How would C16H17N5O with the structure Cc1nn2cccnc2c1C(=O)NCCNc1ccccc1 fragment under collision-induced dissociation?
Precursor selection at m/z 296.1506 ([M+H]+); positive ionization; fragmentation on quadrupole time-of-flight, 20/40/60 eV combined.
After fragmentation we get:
79.029;0.02
105.045;0.12
118.040;0.03 C6H4N3+
132.056;0.09 C7H6N3+
144.043;0.05 C9H6NO+
159.067;0.39 C8H7N4+
160.052;0.56 C8H6N3O+
203.094;1.00 C10H11N4O+
296.151;0.03 C16H18N5O+
CCS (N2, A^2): 171.1
